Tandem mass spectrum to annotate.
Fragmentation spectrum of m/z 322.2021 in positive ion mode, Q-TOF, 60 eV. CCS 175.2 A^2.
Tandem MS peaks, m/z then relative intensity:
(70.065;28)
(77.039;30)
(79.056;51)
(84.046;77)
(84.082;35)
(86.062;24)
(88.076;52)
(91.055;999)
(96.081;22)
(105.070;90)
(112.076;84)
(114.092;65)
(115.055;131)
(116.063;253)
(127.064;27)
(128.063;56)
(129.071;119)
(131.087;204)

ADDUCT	[M+H]+
FORMULA	C18H27NO4
SMILES	COCC1CN(C(=O)C(C)(O)C(C)c2ccccc2)CC(C)O1
